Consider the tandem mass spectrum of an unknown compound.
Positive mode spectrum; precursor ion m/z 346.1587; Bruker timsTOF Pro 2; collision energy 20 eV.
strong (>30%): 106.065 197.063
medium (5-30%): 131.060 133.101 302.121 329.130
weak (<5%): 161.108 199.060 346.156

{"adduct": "[M+NH4]+", "formula": "C18H20N2O2S", "groups": "aniline nitrogen; nitrile; sulfonamide; benzene ring", "smiles": "CC(C)(C)c1ccc(S(=O)(=O)N(CC#N)c2ccccc2)cc1"}
